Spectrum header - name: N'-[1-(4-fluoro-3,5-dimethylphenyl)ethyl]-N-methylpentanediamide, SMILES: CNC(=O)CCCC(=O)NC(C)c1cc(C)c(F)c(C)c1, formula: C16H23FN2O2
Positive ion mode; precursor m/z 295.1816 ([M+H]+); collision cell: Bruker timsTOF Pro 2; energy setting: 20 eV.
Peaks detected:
100.076 6
114.055 5
128.071 55
145.098 11
151.092 100
